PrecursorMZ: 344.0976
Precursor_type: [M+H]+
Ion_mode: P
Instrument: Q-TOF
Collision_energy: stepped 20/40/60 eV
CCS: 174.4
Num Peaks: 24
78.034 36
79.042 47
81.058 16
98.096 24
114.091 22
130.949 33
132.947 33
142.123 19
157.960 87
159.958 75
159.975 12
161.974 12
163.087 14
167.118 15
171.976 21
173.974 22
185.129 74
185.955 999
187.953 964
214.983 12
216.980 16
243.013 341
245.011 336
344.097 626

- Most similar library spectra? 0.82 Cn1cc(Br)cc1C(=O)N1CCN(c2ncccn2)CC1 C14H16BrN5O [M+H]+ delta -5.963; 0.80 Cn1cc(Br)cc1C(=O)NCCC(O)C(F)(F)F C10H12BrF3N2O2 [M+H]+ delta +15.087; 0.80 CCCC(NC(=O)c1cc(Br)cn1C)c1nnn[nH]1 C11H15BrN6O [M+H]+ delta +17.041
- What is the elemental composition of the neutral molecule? C14H22BrN3O2
- Assigned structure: Cn1cc(Br)cc1C(=O)NCCCN1CCC(O)CC1
- Known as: 4-bromo-N-[3-(4-hydroxypiperidin-1-yl)propyl]-1-methyl-1H-pyrrole-2-carboxamide
